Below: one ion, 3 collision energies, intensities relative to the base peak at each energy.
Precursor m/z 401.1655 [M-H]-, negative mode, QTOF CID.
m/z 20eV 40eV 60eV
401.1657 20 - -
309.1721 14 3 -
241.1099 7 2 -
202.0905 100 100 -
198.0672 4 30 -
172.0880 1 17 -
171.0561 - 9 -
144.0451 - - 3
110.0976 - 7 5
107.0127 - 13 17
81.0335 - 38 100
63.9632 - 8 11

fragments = 309.1721 C18H21N4O-, 202.0905 C9H16NO2S-, 198.0672 C11H8N3O-, 172.0880 C10H10N3-, 63.9632 O2S-
formula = C20H26N4O3S
smiles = O=C(Nc1cnn(Cc2ccccc2)c1)N1CCS(=O)(=O)C2(CCCCC2)C1
name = N-(1-benzyl-1H-pyrazol-4-yl)-1,1-dioxo-1lambda6-thia-4-azaspiro[5.5]undecane-4-carboxamide
